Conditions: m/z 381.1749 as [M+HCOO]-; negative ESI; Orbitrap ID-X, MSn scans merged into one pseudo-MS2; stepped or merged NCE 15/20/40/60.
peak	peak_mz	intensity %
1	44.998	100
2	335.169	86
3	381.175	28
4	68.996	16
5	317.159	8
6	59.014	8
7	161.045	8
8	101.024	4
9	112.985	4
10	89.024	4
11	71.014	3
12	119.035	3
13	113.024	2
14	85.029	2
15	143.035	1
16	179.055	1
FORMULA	C15H28O8
PRECURSOR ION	C16H29O10-
FRAGMENTS	335.169 C15H27O8-; 317.159 C15H25O7-; 44.998 CHO2-
NEUTRAL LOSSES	CH2O2 (formic acid from the adduct) to 335.169
DIAGNOSTIC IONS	59.014 = acetate or sugar cross-ring ion
CLASS	Fatty Acyls / Fatty acyl glycosides
SMILES	C=CC(CO)C(CCO)CCOC1OC(CO)C(O)C(O)C1O
